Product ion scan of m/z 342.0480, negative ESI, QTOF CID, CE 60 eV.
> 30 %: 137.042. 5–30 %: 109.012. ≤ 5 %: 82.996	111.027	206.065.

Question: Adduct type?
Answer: [M-H]-
Question: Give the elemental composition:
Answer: C14H17NO5S2
Question: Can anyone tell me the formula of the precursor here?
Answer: C14H16NO5S2-
Question: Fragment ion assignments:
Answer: 137.042 C8H9S-; 109.012 C6H5S-; 82.996 C4H3S-
Question: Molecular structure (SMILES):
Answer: O=C(O)C1CS(=O)(=O)CCN1C(=O)c1csc2c1CCCC2
